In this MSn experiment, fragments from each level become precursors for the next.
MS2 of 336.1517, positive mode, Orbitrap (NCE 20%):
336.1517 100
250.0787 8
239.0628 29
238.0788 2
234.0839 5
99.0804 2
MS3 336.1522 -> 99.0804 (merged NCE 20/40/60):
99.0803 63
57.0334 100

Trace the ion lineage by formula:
C17H20F2N3O2+ -(C11H9F2N3O)-> C6H11O+
1. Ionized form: [M+H]+
2. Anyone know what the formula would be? C17H19F2N3O2
3. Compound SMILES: c1c(C(=O)NCC2CCCOC2)nn(-c2ccc(F)cc2F)c1C
